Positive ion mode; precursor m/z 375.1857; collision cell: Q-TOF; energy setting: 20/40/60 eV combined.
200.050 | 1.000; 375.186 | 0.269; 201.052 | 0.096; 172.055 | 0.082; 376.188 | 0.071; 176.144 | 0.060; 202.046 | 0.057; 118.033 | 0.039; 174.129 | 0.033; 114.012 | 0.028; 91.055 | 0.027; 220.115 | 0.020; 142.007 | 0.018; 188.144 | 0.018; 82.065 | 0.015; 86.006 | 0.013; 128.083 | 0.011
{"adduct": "[M+H]+", "formula": "C19H26N4O2S", "precursor_ion": "C19H27N4O2S+", "groups": "amide, methoxy, thioether, benzene ring, piperidine", "smiles": "COCCn1cnnc1SCC(=O)N1CCC(Cc2ccccc2)CC1"}
